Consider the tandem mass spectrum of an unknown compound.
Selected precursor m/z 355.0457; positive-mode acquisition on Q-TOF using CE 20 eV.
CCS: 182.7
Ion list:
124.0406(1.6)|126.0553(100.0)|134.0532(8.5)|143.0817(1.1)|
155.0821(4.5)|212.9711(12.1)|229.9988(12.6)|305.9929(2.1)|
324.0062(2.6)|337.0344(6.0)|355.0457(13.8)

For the [M+H]+ case the neutral comes to 355.0457 - 1.0073 = 354.0384 Da.
The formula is C15H16BrFN2O2 (+1.4 ppm, RDBE 8).
What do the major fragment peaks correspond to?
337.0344 C15H15BrFN2O+, loss of water (H2O)
229.9988 C9H10BrFN+, loss of C6H7NO2
212.9711 C9H7BrF+, loss of C6H10N2O2
155.0821 C7H11N2O2+, loss of C8H6BrF
134.0532 C9H7F+, loss of C6H10BrN2O2
126.0553 C6H8NO2+, loss of C9H9BrFN
Parts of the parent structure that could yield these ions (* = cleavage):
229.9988 *NC1CC1c1ccc(Br)c(F)c1
212.9711 *C1CC1c1ccc(Br)c(F)c1
155.0821 *C(*)NC(=O)C1(C(=O)NC)CC1
134.0532 *c1ccc(C2CC2*)cc1F
Output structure CNC(=O)C1(C(=O)NC2CC2c2ccc(Br)c(F)c2)CC1, formula C15H16BrFN2O2.
